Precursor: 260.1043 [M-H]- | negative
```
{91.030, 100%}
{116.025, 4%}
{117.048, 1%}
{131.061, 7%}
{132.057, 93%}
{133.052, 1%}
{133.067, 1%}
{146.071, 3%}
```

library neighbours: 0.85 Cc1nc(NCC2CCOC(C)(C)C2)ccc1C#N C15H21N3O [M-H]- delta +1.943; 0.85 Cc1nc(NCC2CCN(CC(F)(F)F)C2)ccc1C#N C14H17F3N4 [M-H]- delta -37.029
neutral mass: 261.1113
formula: C13H15N3O3
groups: carboxylic acid; alcohol; nitrile; pyridine; piperidine
smiles: Cc1nc(N2CCCC(O)(C(=O)O)C2)ccc1C#N
instrument: Bruker timsTOF Pro 2
collision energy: 60 eV
ccs: 163.8
